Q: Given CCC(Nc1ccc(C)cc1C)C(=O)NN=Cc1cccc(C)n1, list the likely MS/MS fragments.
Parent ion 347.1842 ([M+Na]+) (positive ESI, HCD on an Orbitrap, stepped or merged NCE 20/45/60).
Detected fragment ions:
strong (>30%): 347.1838 [C19H24N4NaO+]
medium (5-30%): 184.0475 [C8H7N3NaO+] 212.0791 [C10H11N3NaO+]
weak (<5%): 156.0526 [C7H7N3Na+] 158.0681 [C7H9N3Na+]
